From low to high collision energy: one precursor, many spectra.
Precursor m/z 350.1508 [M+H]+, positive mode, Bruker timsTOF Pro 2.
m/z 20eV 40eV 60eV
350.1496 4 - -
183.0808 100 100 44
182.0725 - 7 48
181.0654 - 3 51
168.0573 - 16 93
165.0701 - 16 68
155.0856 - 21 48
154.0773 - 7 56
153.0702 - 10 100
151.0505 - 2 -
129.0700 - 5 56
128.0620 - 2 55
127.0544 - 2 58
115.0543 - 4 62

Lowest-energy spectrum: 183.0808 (C13H11O+) on top. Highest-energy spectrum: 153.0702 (C12H9+) on top.
{"fragments": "183.0808 C13H11O+, 181.0654 C13H9O+, 165.0701 C13H9+, 155.0856 C12H11+, 154.0773 C12H10+, 153.0702 C12H9+", "formula": "C20H19N3O3", "name": "5,6-dimethyl-3-oxo-N-[(3-phenoxyphenyl)methyl]-2,3-dihydropyridazine-4-carboxamide", "smiles": "Cc1n[nH]c(=O)c(C(=O)NCc2cccc(Oc3ccccc3)c2)c1C"}
